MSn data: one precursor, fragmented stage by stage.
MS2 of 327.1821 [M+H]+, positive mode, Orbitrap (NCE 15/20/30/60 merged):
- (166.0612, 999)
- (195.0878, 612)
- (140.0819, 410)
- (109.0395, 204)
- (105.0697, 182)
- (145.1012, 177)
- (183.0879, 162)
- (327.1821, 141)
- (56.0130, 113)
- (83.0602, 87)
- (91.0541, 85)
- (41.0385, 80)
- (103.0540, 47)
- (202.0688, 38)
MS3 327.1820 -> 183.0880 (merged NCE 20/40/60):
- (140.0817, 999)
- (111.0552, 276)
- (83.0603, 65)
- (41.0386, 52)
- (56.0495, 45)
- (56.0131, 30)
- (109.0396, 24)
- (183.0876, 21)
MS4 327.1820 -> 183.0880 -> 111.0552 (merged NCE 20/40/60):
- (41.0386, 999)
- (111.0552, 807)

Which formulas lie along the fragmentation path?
C18H23N4O2+ -(C11H12)-> C7H11N4O2+ -(C2H4N2O)-> C5H7N2O+
Neutral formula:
C18H22N4O2
Annotated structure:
CC1(C)CN(C(=O)NCc2nc(C3CC3)no2)C1c1ccccc1
